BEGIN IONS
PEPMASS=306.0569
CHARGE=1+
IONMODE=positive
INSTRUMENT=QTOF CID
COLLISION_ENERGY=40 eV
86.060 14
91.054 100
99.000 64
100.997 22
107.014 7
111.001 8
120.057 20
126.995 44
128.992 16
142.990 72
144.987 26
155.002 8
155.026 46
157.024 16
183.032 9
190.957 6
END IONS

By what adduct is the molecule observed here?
[M+H]+
exact_mass_neutral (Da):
305.0489
Formulas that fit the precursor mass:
C7H11ClF3N5O3 (-2.1 ppm), C12H16ClNO4S (+2.5 ppm), C7H17Cl2N5O2S (+5.3 ppm), C7H10F3N3O7 (+8.3 ppm); 62 CHNOPSFCl formulas within 10 ppm
Molecular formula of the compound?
C12H16ClNO4S
What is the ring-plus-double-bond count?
5
What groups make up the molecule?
sulfonamide, benzene ring, morpholine, aryl chloride
Any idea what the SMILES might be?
CCOc1cc(S(=O)(=O)N2CCOCC2)ccc1Cl
Q: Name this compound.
4-(4-chloro-3-ethoxybenzenesulfonyl)morpholine
